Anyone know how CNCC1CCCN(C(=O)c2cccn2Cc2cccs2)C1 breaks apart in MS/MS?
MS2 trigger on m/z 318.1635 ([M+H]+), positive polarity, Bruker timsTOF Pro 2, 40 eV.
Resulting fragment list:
BEGIN PEAKS
	96.0815|8
	97.0114|100
	98.0971|2
	124.0765|5
	155.1187|5
	190.0330|14
END PEAKS
